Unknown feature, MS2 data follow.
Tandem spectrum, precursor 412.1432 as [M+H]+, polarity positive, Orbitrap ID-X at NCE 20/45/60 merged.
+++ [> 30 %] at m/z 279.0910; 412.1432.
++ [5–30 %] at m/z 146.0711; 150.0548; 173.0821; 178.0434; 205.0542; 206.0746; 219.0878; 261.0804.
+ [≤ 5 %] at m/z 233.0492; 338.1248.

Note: [M+H]+ assumed; M = 412.1432 - 1.0073 = 411.1359 Da.
Searched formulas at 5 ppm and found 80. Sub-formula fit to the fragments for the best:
C15H22ClN9OS +0.7 ppm, 100%
C14H22N9O2PS +1.1 ppm, 100%
C17H19F2N5O5 +1.2 ppm, 96%
C20H21N5O3S -1.4 ppm, 100%
C11H23FN9O3PS -1.7 ppm, 97%
Parsimony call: C20H21N5O3S (-1.4 ppm, RDBE 13) beats C15H22ClN9OS, which covers the fragments equally but needs more heteroatom kinds.
Assign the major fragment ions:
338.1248 C17H16N5O3+, loss of C3H6S
261.0804 C12H13N4OS+, loss of C8H9NO2
205.0542 C9H9N4S+, loss of C11H13NO3
173.0821 C9H9N4+, loss of C11H13NO3S
150.0548 C8H8NO2+, loss of C12H14N4OS
These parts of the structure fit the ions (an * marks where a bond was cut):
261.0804 *C(=O)c1cc2c(N3CCSCC3)nc(C)cn2n1
150.0548 *Nc1ccc2c(c1)OCCO2
Conclusion: N-(2,3-dihydro-1,4-benzodioxin-6-yl)-6-methyl-4-(thiomorpholin-4-yl)pyrazolo[1,5-a]pyrazine-2-carboxamide, C20H21N5O3S, Cc1cn2nc(C(=O)Nc3ccc4c(c3)OCCO4)cc2c(N2CCSCC2)n1.
